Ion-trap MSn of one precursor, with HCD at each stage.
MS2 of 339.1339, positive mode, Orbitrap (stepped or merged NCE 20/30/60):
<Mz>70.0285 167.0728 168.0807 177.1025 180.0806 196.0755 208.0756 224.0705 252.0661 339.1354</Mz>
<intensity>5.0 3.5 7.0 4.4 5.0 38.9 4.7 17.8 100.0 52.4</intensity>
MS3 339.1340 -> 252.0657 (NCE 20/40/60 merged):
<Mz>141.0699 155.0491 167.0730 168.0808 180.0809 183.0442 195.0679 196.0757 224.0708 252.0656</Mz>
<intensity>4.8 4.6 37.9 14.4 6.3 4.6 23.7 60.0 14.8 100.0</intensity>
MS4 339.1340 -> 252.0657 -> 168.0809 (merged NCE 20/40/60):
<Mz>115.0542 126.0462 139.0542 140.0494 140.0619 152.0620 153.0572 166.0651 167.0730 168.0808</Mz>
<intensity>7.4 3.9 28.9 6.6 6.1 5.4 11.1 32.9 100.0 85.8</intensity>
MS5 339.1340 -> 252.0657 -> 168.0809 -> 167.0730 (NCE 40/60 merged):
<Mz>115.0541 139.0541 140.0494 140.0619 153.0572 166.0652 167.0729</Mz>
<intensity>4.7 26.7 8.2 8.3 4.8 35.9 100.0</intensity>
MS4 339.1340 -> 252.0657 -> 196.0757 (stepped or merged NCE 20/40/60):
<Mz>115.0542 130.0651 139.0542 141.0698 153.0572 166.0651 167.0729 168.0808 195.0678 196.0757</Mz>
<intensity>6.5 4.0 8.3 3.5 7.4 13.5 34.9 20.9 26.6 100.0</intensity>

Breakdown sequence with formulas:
C19H19N2O4+ -(C4H9NO)-> C15H10NO3+ -(C3O3)-> C12H10N+ -(H)-> C12H9N+
C19H19N2O4+ -(C4H9NO)-> C15H10NO3+ -(C2O2)-> C13H10NO+
Ion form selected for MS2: [M+H]+
Which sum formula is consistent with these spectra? C19H18N2O4
What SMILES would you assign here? CN1C(=O)c2ccccc2Oc2ccc(C(=O)N3CCOCC3)cc21
